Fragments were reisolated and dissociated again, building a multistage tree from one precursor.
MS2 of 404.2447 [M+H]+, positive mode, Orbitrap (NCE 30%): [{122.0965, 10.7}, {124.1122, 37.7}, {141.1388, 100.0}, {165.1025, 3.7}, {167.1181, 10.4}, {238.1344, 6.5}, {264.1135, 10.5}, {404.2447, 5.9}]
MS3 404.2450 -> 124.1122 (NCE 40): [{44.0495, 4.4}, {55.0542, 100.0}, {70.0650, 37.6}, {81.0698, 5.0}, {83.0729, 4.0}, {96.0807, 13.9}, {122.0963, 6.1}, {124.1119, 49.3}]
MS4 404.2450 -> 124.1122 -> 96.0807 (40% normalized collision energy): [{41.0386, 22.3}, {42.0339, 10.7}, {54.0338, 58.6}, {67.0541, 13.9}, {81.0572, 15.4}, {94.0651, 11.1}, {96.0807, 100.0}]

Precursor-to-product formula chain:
C24H30N5O+ -(C16H16N4O)-> C8H14N+ -(C2H4)-> C6H10N+
{"formula": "C24H29N5O", "smiles": "C(NC(=O)NC1CCN2CCCC2C1)c1cccc(Cn2cnc3ccccc32)c1"}
